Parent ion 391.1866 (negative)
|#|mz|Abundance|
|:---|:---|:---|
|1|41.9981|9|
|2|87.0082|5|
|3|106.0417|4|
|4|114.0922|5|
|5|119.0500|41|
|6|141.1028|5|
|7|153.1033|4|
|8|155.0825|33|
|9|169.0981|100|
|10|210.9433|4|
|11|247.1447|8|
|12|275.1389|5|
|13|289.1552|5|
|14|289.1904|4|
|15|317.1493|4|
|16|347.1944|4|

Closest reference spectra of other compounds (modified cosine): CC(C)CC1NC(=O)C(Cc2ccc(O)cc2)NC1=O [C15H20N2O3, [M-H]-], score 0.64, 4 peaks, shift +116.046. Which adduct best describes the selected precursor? [M-H]-. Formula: C20H28N2O6. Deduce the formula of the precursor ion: C20H27N2O6-. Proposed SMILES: CCOC(=O)C1OC1C(=O)NC(CC(C)C)C(=O)NCCc1ccc(O)cc1. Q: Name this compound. JPM-OEt. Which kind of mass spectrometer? Orbitrap ID-X. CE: 30% (normalized).
